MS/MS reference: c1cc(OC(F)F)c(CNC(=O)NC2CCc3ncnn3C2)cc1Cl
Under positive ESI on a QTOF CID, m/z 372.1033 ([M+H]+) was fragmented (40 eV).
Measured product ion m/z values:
strong (>30%): 122.0722 165.0780
medium (5-30%): 139.0990 141.0113 143.0067 168.0222 191.0079
weak (<5%): 96.0561 125.0158 372.1042
CCS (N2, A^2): 175.9
